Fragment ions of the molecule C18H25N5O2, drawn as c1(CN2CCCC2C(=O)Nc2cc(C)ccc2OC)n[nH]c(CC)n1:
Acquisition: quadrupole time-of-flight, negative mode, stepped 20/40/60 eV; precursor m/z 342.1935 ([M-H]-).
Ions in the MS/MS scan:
| m/z | rel. int. | ion |
|---|---|---|
| 233.130 | 999 | C13H17N2O2- |
| 342.194 | 942 | C18H24N5O2- |
| 148.041 | 856 | C8H6NO2- |
| 121.054 | 283 | C5H5N4- |
| 205.110 | 152 | C10H13N4O- |
| 177.115 | 150 | C9H13N4- |
| 217.099 | 143 | C12H13N2O2- |
| 136.077 | 106 | C8H10NO- |
| 132.046 | 28 | C8H6NO- |
